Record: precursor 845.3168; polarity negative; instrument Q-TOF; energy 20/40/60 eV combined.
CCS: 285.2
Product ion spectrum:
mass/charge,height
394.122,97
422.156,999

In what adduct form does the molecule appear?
[2M-H]-
Mass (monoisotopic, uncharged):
423.1617
Determine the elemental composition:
C23H25N3O3S
Molecular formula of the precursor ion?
C46H49N6O6S2-
